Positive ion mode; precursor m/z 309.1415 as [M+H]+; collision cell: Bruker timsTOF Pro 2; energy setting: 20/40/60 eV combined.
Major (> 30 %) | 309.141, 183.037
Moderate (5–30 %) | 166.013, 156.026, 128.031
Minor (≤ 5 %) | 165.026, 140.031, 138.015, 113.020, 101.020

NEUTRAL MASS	308.1336
PRECURSOR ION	C16H19F2N2O2+
FRAGMENTS	183.037 C8H5F2N2O+, 165.026 C8H3F2N2+
FORMULA	C16H18F2N2O2
RDBE	8
GROUPS	alcohol; benzene ring; pyrimidine; aryl fluoride
SMILES	O=c1c2cc(F)c(F)cc2ncn1CC(O)CC1CCCC1
